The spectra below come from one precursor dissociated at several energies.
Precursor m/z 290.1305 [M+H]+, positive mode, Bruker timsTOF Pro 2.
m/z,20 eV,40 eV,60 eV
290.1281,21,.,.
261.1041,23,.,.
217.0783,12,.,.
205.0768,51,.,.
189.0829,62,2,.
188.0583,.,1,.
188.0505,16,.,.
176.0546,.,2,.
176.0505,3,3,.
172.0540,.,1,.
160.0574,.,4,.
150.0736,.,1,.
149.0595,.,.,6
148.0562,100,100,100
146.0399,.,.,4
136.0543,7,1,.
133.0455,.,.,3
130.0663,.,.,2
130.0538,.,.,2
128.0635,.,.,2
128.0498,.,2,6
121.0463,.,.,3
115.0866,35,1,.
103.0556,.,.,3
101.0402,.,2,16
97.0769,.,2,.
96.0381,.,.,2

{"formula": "C15H16FN3O2", "smiles": "CCN1CN(C(=O)Cc2c[nH]c3ccc(F)cc23)CC1=O"}
